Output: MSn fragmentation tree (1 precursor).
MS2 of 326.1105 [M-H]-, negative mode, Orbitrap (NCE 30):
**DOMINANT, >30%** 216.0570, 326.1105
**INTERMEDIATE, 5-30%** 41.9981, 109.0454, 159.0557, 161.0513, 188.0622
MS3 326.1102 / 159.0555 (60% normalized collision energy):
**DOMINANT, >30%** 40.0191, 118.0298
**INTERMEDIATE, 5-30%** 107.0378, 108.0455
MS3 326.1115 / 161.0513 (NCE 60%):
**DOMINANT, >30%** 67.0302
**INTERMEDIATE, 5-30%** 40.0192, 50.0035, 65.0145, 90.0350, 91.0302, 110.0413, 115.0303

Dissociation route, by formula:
C18H14F2N3O-, minus C9H8FNO gives C9H6FN2-
- Formula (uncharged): C18H15F2N3O
- Structure, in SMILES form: Cc1ccc(F)cc1C(=O)NCc1ccc(-n2ccnc2)c(F)c1
